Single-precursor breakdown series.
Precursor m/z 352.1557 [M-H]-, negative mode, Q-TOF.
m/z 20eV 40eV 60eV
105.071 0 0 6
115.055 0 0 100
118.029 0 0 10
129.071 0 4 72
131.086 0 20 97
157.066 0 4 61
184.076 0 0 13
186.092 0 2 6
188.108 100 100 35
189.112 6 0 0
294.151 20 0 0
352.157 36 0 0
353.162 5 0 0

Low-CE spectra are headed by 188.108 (C12H14NO-); high-CE spectra are headed by 115.055 (C9H7-).
{"formula": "C21H23NO4", "name": "rac-2-[4-({N-methyl-1-[(1R,2R)-2-(2-methylphenyl)cyclopropyl]formamido}methyl)phenoxy]acetic acid", "smiles": "Cc1ccccc1C1CC1C(=O)N(C)Cc1ccc(OCC(=O)O)cc1"}
